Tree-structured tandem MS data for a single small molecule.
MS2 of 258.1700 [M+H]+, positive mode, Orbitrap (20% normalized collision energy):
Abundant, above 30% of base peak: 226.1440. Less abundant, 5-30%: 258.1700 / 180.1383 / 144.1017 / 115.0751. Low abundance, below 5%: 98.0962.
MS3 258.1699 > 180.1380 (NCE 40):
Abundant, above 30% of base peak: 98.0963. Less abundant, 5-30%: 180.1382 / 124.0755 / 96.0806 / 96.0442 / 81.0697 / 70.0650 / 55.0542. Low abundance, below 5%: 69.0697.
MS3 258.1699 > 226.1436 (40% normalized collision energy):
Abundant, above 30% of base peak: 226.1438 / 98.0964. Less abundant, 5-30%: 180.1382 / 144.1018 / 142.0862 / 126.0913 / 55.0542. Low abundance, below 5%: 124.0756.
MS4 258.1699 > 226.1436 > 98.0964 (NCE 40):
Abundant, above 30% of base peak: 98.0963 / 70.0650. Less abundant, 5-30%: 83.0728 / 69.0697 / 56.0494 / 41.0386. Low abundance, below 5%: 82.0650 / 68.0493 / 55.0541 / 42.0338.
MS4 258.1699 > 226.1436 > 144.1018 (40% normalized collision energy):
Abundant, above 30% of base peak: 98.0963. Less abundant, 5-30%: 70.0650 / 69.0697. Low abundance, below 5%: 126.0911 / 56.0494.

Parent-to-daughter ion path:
C13H24NO4+ -(C2H6O3)-> C11H18NO+
C13H24NO4+ -(CH4O)-> C12H20NO3+ -(C6H8O3)-> C6H12N+
C13H24NO4+ -(CH4O)-> C12H20NO3+ -(C5H6O)-> C7H14NO2+
Formula: C13H23NO4
Smiles: COC(C)CCC(=O)N1CCCC(C)(C(=O)O)C1
